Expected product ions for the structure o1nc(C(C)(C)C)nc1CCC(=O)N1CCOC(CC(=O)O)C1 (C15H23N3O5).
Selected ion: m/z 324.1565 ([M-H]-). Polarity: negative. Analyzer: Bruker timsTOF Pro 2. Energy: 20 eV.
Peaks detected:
110.0614 (3), 144.0672 (17), 193.1348 (2), 197.0936 (100), 223.0971 (6), 240.1356 (7), 280.1670 (4), 324.1569 (89)
Ion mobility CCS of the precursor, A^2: 186.0
